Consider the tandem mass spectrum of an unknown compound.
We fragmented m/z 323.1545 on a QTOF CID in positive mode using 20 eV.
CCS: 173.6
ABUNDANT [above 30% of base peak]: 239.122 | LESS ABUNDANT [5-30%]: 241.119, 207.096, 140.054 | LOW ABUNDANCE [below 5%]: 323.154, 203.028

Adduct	[M+H]+
Formula	C15H22N4O2S
Groups	methoxy, tertiary amine, pyrrolidine, thiazole
Smiles	COC1CC(c2nc(C)no2)N(Cc2csc(C(C)C)n2)C1
